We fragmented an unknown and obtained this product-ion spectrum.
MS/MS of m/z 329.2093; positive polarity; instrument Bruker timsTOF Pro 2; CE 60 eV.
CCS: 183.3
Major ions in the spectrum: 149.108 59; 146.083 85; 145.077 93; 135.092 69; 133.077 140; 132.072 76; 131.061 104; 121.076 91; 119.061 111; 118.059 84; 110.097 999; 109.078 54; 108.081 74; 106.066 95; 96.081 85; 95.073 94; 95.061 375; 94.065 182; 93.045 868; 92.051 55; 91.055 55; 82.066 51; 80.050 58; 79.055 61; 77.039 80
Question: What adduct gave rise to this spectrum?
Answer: [M+H]+
Question: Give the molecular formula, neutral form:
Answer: C17H24N6O
Question: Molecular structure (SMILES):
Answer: Cc1ccnc(C(=O)NCC2CCCN(C)C2c2ccnn2C)n1
